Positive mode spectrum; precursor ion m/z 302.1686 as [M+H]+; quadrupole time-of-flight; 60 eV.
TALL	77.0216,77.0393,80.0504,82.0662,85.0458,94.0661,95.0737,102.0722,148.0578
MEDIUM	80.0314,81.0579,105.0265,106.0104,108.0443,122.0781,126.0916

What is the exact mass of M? 301.1602. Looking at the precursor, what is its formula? C14H22F2N3O2+. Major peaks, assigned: 148.0578 C6H8F2NO+; 106.0104 C3H2F2NO+; 102.0722 C5H9FN+; 95.0737 C6H9N+; 85.0458 C5H6F+; 82.0662 C5H8N+; 81.0579 C5H7N+; 77.0216 C3H3F2+. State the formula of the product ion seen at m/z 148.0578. C6H8F2NO+. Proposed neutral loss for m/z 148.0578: C8H14N2O. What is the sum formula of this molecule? C14H21F2N3O2. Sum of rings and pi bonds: 5. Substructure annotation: urea, pyrrolidine. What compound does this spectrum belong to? (2S)-N-[(3,5-diethyl-1,2-oxazol-4-yl)methyl]-2-(difluoromethyl)pyrrolidine-1-carboxamide. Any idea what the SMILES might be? CCc1noc(CC)c1CNC(=O)N1CCCC1C(F)F.
